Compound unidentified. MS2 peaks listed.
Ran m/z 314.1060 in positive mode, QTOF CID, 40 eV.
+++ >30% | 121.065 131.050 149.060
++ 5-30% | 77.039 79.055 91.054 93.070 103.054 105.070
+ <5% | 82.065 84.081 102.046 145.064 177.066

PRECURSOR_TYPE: [M+H]+. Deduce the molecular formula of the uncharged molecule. C14H19NO5S. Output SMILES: CCC1(O)CN(S(=O)(=O)c2cc(C(=O)O)c(C)cc2C)C1.
